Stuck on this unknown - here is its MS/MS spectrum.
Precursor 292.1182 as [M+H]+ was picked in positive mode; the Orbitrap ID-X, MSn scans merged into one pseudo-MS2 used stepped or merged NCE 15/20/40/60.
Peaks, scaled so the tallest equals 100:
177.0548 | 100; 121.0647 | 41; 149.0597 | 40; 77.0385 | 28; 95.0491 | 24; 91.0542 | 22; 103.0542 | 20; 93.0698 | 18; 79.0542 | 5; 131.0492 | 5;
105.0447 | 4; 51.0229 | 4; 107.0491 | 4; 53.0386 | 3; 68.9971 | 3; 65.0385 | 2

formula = C15H17NO5
smiles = O=C(NC(C(=O)O)c1ccc2c(c1)CCO2)C1CCCO1
